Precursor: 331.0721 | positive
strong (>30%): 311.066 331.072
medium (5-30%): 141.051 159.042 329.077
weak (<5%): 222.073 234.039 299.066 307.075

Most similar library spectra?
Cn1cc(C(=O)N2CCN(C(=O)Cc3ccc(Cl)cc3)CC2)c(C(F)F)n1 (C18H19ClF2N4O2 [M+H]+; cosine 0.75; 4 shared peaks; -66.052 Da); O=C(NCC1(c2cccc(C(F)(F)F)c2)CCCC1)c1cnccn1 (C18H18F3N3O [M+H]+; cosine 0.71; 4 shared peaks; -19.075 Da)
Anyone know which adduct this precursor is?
[M+H]+
What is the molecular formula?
C14H13F3N2O2S
List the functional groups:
thioether, benzene ring, pyrimidine, trifluoromethyl
Give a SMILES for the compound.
c1ccc(CSc2cc(=O)n(C)c(=O)n2C)cc1C(F)(F)F
MS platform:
Orbitrap ID-X
Collision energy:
NCE 20%
